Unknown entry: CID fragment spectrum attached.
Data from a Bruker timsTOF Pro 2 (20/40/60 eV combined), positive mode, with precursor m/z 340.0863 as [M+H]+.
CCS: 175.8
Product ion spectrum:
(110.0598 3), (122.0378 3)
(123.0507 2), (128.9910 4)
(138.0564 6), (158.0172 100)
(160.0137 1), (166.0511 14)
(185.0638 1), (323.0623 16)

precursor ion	C15H16ClFN3O3+
formula	C15H15ClFN3O3
groups	amide; lactam; benzene ring; aryl fluoride; aryl chloride
smiles	NC(=O)C1(NC(=O)C2CC(=O)N(c3ccc(Cl)c(F)c3)C2)CC1
